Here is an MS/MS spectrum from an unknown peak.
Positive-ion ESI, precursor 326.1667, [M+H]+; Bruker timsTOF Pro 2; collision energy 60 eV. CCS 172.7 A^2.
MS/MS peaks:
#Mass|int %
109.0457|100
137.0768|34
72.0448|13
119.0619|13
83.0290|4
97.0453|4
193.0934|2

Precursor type [M+H]+; M(neutral) = 326.1667 - 1.0073 = 325.1594 Da.
Mass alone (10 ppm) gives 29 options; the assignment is C19H20FN3O, error +1.2 ppm, RDBE 11.
Explaining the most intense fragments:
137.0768 C9H10F+, loss of C10H11N3O
109.0457 C7H6F+, loss of C12H15N3O; fluorobenzyl
97.0453 C6H6F+, loss of C13H15N3O
72.0448 C3H6NO+, loss of C16H15FN2
In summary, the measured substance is CC(C)(C(=O)NCCn1cnc2ccccc21)c1ccc(F)cc1, of composition C19H20FN3O.
